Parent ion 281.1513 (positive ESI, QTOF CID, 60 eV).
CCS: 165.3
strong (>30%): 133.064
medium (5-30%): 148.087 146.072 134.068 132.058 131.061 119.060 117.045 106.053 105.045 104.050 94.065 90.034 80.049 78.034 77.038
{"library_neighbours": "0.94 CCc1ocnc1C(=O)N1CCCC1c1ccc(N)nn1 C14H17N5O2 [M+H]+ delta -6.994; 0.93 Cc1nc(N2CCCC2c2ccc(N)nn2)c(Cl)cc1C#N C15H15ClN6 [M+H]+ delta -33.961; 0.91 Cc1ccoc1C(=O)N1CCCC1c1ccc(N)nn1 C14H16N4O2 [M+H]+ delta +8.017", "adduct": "[M+H]+", "neutral_mass": "280.1436", "candidate_formulas": "C12H25FN2S2 (-1.1 ppm), C15H16N6 (+1.4 ppm), C14H21ClN4 (-5.2 ppm), C9H18F2N6O2 (-6.8 ppm); 20 CHNOPSFCl formulas within 10 ppm", "formula": "C15H16N6", "precursor_ion": "C15H17N6+", "smiles": "c1cc(N)nnc1C1CCCN1c1nccc(C)c1C#N", "name": "2-[2-(6-aminopyridazin-3-yl)pyrrolidin-1-yl]-4-methylpyridine-3-carbonitrile"}
